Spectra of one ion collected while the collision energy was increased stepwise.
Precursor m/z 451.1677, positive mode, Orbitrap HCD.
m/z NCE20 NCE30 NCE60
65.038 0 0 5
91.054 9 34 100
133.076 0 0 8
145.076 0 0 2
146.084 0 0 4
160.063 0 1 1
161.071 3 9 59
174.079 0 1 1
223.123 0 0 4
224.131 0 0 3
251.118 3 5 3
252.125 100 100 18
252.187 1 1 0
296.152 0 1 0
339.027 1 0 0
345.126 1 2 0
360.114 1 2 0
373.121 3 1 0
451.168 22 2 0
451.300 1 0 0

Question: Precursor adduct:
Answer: [M+H]+
Question: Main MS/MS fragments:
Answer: 161.071 C9H9N2O+, 91.054 C7H7+
Question: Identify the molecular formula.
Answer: C25H26N2O4S
Question: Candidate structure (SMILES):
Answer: CCOc1ccc(C)cc1S(=O)(=O)Nc1ccc2c(c1)CCC(=O)N2Cc1ccccc1
